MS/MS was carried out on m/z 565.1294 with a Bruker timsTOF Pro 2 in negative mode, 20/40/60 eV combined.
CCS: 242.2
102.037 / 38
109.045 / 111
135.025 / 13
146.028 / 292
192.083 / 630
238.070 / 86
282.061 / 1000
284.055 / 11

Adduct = [2M-H]-
Neutral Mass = 283.0678
Formula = C13H14FNO3S
Fragments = 282.061 C13H13FNO3S-; 238.070 C12H13FNOS-; 192.083 C11H11FNO-; 146.028 C5H8NO2S-; 109.045 C7H6F-; 102.037 C4H8NS-
Groups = carboxylic acid, amide, thioether, benzene ring, aryl fluoride
Smiles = O=C(Cc1ccc(F)cc1)NC1(C(=O)O)CCSC1
